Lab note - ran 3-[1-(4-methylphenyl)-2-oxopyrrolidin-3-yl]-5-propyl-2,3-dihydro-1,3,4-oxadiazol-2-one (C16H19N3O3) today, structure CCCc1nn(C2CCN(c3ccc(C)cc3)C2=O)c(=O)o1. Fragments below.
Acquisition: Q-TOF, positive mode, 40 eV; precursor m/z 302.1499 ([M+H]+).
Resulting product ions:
Intense (>30%): [120.082]
Moderate (5-30%): [91.055 / 144.081 / 118.066 / 133.089]
Faint (<5%): [119.073 / 107.073 / 93.070 / 145.089 / 130.066 / 161.108 / 146.096]
